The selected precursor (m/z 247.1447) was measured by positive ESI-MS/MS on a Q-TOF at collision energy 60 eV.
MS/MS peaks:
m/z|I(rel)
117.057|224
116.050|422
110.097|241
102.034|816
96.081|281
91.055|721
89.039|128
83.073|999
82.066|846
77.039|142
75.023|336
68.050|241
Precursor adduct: [M+H]+
Which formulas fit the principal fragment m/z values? 116.050 C8H6N+, 102.034 C7H4N+, 91.055 C7H7+, 83.073 C5H9N+, 82.066 C5H8N+
How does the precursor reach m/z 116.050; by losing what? C6H13NO2
Identify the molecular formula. C14H18N2O2
Ring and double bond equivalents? 7
Give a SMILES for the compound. N#Cc1cccc(OCCN2CCCC(O)C2)c1
